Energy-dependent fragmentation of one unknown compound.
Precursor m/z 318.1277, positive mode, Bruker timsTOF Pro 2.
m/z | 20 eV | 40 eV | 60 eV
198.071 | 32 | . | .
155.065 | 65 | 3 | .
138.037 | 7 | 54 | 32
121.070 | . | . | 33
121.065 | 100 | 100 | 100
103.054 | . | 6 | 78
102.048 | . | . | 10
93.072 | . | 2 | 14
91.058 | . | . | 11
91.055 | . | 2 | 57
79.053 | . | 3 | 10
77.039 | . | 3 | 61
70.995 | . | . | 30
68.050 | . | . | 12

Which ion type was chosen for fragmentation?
[M+Na]+
Assign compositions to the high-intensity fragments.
121.070 C5H9F2N+; 121.065 C8H9O+; 103.054 C8H7+; 91.055 C7H7+; 77.039 C6H5+; 68.050 C4H6N+
Suggest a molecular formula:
C13H20F3NO3
Tentative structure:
C1CCCCC(C(=O)OC)C1NC(=O)CCC(F)(F)F
Record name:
methyl 2-(4,4,4-trifluorobutanamido)cycloheptane-1-carboxylate
